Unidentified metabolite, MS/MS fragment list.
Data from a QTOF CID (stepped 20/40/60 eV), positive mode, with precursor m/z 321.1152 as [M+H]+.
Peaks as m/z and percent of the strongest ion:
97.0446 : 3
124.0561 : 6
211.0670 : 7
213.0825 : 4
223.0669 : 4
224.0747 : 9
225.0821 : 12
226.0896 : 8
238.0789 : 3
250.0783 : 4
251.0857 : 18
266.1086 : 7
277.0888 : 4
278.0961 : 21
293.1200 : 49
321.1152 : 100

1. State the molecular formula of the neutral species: C18H13FN4O
2. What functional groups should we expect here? benzene ring, imidazole, aryl fluoride
3. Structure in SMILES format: Cn1c(-c2ccc(Oc3cnccn3)cc2)nc2cc(F)ccc21
